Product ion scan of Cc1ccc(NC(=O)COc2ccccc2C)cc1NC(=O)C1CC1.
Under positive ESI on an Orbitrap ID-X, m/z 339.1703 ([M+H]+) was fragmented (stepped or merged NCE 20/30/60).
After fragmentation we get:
Ion m/z	Height	ion
69.0332	13	C4H5O+
91.0539	20	C7H7+
121.0647	22	C8H9O+
135.0915	26	C8H11N2+
147.0678	14	C9H9NO+
161.0709	12	C9H9N2O+
203.1179	100	C12H15N2O+
339.1701	42	C20H23N2O3+
